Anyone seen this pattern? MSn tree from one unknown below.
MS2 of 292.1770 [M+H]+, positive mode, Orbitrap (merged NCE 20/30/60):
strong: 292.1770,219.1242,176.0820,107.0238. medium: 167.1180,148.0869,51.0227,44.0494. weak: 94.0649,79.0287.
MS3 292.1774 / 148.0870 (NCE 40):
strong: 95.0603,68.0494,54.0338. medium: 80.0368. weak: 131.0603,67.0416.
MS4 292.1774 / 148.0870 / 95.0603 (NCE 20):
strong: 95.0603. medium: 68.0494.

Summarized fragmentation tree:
C14H22N5O2+, minus C6H12N2O2 gives C8H10N3+, minus C3H3N gives C5H7N2+
FORMULA: C14H21N5O2
SMILES: C1(NC(=O)c2ccnnc2)CCN(CC(=O)N(C)C)CC1
